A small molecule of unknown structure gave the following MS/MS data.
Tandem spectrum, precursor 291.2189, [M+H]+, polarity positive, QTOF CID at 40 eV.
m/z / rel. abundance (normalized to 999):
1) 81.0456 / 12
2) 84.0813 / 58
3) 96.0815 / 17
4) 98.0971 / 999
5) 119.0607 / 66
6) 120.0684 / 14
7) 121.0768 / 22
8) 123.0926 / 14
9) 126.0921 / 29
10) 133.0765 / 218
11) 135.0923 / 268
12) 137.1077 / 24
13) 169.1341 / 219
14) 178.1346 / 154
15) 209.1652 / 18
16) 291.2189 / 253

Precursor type [M+H]+; M(neutral) = 291.2189 - 1.0073 = 290.2116 Da.
For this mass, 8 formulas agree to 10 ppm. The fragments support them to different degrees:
C13H27FN4O2 -0.6 ppm, 62%
C14H31N2O2P -2.4 ppm, 62%
C16H26N4O +3.3 ppm, 99%
Given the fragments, C16H26N4O is the most plausible formula (+3.3 ppm; RDBE 6).
Proposed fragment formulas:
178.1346 C10H16N3+, loss of C6H11NO
169.1341 C9H17N2O+, loss of C7H10N2
135.0923 C8H11N2+, loss of C8H16N2O
133.0765 C8H9N2+, loss of C8H18N2O
98.0971 C6H12N+, loss of C10H15N3O
Give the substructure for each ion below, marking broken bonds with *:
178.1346 *CN(C)CC1CCc2nccn2C1
169.1341 *CN(C)CC(=O)N1CCCCC1
135.0923 *CC1CCc2nccn2C1
133.0765 *CC1CCc2nccn2C1
Thus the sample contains 2-[({5H,6H,7H,8H-imidazo[1,2-a]pyridin-6-yl}methyl)(methyl)amino]-1-(piperidin-1-yl)ethan-1-one (C16H26N4O), drawn as CN(CC(=O)N1CCCCC1)CC1CCc2nccn2C1.
